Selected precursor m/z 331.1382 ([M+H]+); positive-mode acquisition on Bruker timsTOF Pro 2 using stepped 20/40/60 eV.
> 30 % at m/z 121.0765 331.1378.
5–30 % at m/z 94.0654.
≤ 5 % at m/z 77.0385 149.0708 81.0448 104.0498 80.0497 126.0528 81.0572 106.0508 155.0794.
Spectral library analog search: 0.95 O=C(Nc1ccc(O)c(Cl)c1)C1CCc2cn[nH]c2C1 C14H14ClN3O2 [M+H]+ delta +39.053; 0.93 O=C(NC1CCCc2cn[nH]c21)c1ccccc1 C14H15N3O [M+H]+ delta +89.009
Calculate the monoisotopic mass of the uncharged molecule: 330.1304
Candidate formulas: C14H17F3N4O2 (+1.7 ppm), C18H25Cl2F (-2.5 ppm), C9H18ClF3N8 (+4.3 ppm), C17H16F2N4O (+5.2 ppm), C9H15F5N8 (-9.3 ppm); 58 CHNOPSFCl formulas within 10 ppm
Which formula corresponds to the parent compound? C14H17F3N4O2
Interpreted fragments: 149.0708 C8H9N2O+; 121.0765 C7H9N2+; 94.0654 C6H8N+
What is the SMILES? O=C1CN(C(=O)C2CCCc3[nH]ncc32)CCN1CC(F)(F)F
